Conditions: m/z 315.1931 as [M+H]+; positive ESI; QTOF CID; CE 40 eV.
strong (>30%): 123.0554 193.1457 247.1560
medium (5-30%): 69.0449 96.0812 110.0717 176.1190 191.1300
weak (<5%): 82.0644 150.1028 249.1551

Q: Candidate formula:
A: C16H22N6O
Q: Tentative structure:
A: O=C(CCn1cccn1)N1CCC(c2nnc3n2CCC3)CC1
